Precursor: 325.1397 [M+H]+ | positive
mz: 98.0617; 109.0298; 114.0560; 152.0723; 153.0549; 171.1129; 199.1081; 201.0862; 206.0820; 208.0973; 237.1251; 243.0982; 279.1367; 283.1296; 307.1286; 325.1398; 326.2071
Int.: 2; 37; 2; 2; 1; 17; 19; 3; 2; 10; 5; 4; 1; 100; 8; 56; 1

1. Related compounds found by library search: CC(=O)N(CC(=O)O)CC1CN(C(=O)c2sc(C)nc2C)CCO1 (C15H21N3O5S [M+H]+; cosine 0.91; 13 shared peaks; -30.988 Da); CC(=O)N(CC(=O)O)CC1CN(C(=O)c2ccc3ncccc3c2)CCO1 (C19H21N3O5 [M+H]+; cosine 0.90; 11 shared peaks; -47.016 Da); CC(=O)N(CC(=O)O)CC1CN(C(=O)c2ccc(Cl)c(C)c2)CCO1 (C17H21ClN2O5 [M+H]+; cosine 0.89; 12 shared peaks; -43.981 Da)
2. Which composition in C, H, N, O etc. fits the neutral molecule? C15H20N2O6
3. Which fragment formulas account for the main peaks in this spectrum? 283.1296 C13H19N2O5+; 199.1081 C9H15N2O3+; 109.0298 C6H5O2+
4. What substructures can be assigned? carboxylic acid, amide, morpholine, furan
5. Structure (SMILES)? CC(=O)N(CC(=O)O)CC1CN(C(=O)c2ccoc2C)CCO1
6. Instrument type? Bruker timsTOF Pro 2
7. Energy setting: 20 eV
8. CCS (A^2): 240.8
